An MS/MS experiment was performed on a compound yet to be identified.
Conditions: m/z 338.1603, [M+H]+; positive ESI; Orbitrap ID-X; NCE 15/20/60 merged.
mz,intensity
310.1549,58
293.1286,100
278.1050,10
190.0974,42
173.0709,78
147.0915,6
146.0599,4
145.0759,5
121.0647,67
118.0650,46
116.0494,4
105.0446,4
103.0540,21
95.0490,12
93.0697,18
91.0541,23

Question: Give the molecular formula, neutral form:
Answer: C18H19N5O2
Question: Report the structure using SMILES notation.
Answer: Cc1ccc(C(=O)NCCc2ccc(O)cc2)c(-n2cnnn2)c1C
Question: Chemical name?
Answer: EiM08-39695
